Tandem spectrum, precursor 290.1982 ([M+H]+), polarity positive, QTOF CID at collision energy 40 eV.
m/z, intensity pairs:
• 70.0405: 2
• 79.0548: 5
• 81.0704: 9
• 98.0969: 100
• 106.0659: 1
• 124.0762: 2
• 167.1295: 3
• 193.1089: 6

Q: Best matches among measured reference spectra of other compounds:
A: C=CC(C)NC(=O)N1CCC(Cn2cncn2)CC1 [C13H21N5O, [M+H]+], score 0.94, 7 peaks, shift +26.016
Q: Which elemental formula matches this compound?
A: C15H23N5O
Q: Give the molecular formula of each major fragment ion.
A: 193.1089 C9H13N4O+; 98.0969 C6H12N+; 81.0704 C6H9+; 79.0548 C6H7+
Q: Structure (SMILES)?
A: C1CN(C(=O)NC2CC=CCC2)CCC1Cn1cncn1
